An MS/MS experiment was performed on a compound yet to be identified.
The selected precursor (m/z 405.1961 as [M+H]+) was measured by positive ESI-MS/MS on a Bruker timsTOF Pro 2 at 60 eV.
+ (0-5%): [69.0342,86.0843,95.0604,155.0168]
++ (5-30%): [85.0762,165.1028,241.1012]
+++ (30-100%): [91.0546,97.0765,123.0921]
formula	C20H28N4O3S
smiles	Cc1ccc(S(=O)(=O)N2CCN(C(=O)CC(C)n3nc(C)cc3C)CC2)cc1
